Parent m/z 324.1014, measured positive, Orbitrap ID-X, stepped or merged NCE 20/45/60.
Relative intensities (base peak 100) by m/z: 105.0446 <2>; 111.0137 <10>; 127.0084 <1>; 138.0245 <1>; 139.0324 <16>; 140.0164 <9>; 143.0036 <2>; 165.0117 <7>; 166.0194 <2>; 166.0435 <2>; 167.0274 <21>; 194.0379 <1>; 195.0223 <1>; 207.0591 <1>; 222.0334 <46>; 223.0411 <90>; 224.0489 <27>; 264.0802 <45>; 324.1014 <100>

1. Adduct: [M+H]+
2. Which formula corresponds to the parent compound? C14H17N3O4S
3. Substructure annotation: ester; methoxy; thioether; pyridine; pyrimidine
4. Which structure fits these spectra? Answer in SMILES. CCC(Sc1ccnc2c1c(=O)n(C)c(=O)n2C)C(=O)OC
